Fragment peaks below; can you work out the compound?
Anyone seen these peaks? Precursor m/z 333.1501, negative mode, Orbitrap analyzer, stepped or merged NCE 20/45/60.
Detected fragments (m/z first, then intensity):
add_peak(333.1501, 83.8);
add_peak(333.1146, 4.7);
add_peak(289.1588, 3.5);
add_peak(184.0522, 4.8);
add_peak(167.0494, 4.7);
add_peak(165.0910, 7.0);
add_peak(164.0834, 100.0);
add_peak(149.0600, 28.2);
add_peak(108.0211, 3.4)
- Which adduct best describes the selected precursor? [M-H]-
- Elemental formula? C22H22O3
- Known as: 3-tert-butyl-4-hydroxyphenyl1-naphthylacetate
- What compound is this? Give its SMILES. c1(OC(=O)Cc2cccc3ccccc23)ccc(O)c(C(C)(C)C)c1
